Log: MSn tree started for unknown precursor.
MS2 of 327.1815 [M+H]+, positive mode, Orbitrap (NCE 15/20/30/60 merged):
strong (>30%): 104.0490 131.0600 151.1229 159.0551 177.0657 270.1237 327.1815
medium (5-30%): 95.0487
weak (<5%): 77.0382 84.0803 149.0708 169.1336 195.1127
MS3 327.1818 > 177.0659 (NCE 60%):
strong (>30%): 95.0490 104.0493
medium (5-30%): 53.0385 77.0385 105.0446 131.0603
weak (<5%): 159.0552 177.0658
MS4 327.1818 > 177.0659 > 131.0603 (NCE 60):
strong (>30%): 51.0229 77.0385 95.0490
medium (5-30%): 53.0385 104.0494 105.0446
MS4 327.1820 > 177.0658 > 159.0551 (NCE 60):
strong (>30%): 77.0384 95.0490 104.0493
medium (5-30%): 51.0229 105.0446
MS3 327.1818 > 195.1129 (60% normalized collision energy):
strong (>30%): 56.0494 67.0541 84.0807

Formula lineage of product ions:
C18H23N4O2+ -(C8H8N2)-> C10H15N2O2+
- Formula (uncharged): C18H22N4O2
- Putative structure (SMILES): C1CCC(C(=O)NC2CC2)CN1C(=O)c1cc(C)cc2cn[nH]c12
